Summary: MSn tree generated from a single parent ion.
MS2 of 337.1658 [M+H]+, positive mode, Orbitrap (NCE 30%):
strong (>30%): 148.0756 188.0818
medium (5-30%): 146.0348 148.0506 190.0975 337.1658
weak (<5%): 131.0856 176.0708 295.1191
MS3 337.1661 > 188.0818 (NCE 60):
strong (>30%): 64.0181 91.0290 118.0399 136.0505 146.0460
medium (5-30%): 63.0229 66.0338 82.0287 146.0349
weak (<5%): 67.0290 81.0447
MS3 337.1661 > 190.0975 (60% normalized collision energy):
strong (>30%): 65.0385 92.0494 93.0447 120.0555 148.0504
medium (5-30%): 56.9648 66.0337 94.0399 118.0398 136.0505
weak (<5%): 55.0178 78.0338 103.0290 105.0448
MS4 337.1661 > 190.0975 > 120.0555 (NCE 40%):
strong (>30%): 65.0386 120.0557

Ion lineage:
C19H21N4O2+ -(C9H11NO)-> C10H10N3O+
C19H21N4O2+ -(C9H9NO)-> C10H12N3O+ -(C4H6O)-> C6H6N3+
Q: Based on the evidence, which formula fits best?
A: C19H20N4O2
Q: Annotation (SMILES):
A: CC(C)n1ncc2cc(C(=O)N3CCc4ccc(O)cc4C3)cnc21
